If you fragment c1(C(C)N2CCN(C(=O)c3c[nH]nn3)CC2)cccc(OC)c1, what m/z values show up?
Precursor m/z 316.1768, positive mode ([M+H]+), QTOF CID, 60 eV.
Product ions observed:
Major, over 30%: 77.0396 / 79.0551 / 91.0552 / 103.0551 / 105.0708 / 120.0579 / 135.0815 | Moderate, 5 to 30%: 96.0201
Ion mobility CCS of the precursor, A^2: 180.5
